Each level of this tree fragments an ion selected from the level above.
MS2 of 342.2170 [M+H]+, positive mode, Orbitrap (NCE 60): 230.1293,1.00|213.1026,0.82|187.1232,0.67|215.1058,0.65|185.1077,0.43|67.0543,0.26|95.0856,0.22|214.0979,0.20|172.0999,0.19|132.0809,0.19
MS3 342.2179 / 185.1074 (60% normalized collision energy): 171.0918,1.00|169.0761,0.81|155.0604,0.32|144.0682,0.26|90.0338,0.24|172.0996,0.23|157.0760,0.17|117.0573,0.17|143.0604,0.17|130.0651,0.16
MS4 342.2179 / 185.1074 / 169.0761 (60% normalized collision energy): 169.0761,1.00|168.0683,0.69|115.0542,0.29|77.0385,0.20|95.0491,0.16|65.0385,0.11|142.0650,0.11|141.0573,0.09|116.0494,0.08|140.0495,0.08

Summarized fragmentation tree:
C20H28N3O2+, minus C8H15NO2 gives C12H13N2+, minus CH4 gives C11H9N2+
formula: C20H27N3O2
smiles: CCc1nc2ccc(C(=O)NC3CCC(CO)CC3)cc2nc1CC
